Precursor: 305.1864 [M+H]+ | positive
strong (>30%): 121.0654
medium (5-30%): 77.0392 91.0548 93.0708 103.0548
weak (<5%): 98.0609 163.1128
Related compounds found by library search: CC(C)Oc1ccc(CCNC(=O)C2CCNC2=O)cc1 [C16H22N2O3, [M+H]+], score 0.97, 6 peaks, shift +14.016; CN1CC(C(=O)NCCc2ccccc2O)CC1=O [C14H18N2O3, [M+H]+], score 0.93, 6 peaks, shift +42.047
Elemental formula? C17H24N2O3
What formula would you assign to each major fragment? 163.1128 C11H15O+; 121.0654 C8H9O+; 103.0548 C8H7+; 93.0708 C7H9+; 91.0548 C7H7+; 77.0392 C6H5+
Which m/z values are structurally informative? 91.0548 = benzyl/tropylium, 77.0392 = phenyl
Can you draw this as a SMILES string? CC(C)Oc1ccc(CCNC(=O)C2(C)CCNC2=O)cc1
Instrument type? Bruker timsTOF Pro 2
Which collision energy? 40 eV
CCS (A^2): 175.8
